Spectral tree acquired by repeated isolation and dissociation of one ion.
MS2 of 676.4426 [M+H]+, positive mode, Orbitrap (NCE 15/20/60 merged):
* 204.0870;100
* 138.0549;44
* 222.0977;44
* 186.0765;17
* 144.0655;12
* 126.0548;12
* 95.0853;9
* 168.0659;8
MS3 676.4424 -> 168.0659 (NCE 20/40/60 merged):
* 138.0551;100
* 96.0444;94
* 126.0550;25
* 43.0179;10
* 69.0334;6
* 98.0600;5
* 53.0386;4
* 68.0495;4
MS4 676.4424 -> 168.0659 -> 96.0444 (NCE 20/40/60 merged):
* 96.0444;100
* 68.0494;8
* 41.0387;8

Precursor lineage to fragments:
C38H62NO9+ -(C30H52O6)-> C8H10NO3+ -(C3H4O2)-> C5H6NO+
What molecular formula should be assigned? C38H61NO9. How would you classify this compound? Terpene glycosides. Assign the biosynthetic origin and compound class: Terpenoids; Triterpenoids; Oleanane triterpenoids. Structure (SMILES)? CC(=O)NC1C(OC2CCC3(C)C(CCC4(C)C3CC=C3C5CC(C)(C)CCC5(C(=O)O)C(O)CC34C)C2(C)C)OC(CO)C(O)C1O.
